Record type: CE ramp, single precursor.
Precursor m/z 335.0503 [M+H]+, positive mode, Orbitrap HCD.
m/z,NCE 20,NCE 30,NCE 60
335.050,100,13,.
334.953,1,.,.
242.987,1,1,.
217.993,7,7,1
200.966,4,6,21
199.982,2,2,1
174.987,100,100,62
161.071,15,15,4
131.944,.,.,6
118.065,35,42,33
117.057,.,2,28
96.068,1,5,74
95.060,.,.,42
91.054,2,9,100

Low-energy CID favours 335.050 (C14H16BrN4O+), whereas high-energy CID favours 91.054 (C7H7+).
Q: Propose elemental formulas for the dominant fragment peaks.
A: 200.966 C6H6BrN2O+, 174.987 C5H8BrN2+, 161.071 C9H9N2O+, 118.065 C8H8N+, 117.057 C8H7N+, 96.068 C5H8N2+, 95.060 C5H7N2+, 91.054 C7H7+
Q: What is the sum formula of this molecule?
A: C14H15BrN4O
Q: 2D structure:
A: c1ccc(C=NNC(=O)c2c(Br)c(C)nn2C)c(C)c1
